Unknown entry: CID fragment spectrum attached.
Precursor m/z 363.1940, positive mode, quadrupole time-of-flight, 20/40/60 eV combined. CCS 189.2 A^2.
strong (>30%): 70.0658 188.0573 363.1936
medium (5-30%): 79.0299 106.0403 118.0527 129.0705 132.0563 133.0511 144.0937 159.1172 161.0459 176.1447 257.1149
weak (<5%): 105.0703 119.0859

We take [M+H]+, so the intact neutral weighs 363.1940 - 1.0073 = 362.1867 Da.
Candidates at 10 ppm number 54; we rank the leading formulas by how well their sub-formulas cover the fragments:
C17H23FN6O2 +0.2 ppm, 100%
C20H22N6O +3.4 ppm, 100%
C17H26N6OS -6.0 ppm, 100%
Tie-break: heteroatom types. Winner C20H22N6O (+3.4 ppm, RDBE 13); runner-up C17H23FN6O2 needs more element kinds.
How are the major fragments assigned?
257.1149 C12H13N6O+, loss of C8H10
188.0573 C8H6N5O+, loss of C12H17N
176.1447 C12H18N+, loss of C8H5N5O
159.1172 C12H15+, loss of C8H8N6O
144.0937 C11H12+, loss of C9H11N6O
133.0511 C6H5N4+, loss of C14H18N2O
129.0705 C10H9+, loss of C10H14N6O
79.0299 C4H3N2+, loss of C16H20N4O
70.0658 C4H8N+, loss of C16H15N5O; pyrrolinium (proline/pyrrolidine immonium)
Fragment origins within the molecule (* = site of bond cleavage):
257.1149 *C1CCCN1C(=O)Nc1cnn(-c2ncccn2)c1
188.0573 *C(=O)Nc1cnn(-c2ncccn2)c1
176.1447 *N1CCCC1c1c(C)cccc1C
159.1172 *CCCC(*)c1c(C)cccc1C
On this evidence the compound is 2-(2,6-dimethylphenyl)-N-[1-(pyrimidin-2-yl)-1H-pyrazol-4-yl]pyrrolidine-1-carboxamide (C20H22N6O), SMILES Cc1cccc(C)c1C1CCCN1C(=O)Nc1cnn(-c2ncccn2)c1.
